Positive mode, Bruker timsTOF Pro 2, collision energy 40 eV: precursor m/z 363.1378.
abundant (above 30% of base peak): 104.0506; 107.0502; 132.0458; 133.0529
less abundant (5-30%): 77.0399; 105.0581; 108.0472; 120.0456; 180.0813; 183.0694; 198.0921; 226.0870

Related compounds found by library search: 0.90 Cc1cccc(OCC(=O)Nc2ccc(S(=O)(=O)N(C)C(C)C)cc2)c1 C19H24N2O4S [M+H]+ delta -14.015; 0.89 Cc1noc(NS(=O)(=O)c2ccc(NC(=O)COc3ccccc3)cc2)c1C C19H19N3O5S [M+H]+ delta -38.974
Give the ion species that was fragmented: [M+H]+
What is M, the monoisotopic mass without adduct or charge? 362.1300
Possible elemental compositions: C18H22N2O4S (+1.4 ppm), C17H24ClFO5 (+2.5 ppm), C12H23N6O3PS (+4.2 ppm), C20H20F2O4 (-6.7 ppm); 103 CHNOPSFCl formulas within 10 ppm
Identify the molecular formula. C18H22N2O4S
In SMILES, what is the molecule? CC(C)N(C)S(=O)(=O)c1ccc(NC(=O)COc2ccccc2)cc1
